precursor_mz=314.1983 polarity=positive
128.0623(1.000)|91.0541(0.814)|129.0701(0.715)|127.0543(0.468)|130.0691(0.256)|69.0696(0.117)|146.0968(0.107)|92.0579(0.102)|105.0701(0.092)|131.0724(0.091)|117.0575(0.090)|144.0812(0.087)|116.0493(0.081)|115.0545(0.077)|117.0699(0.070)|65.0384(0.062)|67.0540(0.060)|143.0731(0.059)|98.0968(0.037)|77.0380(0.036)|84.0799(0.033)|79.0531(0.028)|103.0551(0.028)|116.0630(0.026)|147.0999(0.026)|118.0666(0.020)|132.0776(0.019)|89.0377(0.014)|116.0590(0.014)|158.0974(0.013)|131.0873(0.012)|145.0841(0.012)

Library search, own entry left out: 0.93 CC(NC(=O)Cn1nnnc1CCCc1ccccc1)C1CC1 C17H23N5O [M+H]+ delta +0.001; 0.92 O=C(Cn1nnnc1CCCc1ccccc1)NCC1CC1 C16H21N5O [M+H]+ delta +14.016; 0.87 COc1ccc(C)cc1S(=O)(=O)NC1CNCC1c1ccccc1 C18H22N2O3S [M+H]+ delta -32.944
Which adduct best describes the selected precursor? [M+H]+
Possible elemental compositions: C17H23N5O (+2.4 ppm), C17H31NS2 (+3.9 ppm), C12H29FN3O3P (-6.5 ppm), C14H29F2NO2S (+7.4 ppm), C14H27N5OS (-8.3 ppm); 16 CHNOPSFCl formulas within 10 ppm
Chemical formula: C17H23N5O
MS2 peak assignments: 105.0701 C8H9+; 91.0541 C7H7+; 69.0696 C5H9+
Contained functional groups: amide; benzene ring
Molecular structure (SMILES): O=C(Cn1nnnc1CCCc1ccccc1)NCC1CCC1
Best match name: N-(cyclobutylmethyl)-2-[5-(3-phenylpropyl)-1H-1,2,3,4-tetrazol-1-yl]acetamide
MS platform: Bruker timsTOF Pro 2
Energy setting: 60 eV
Collision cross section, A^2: 179.3
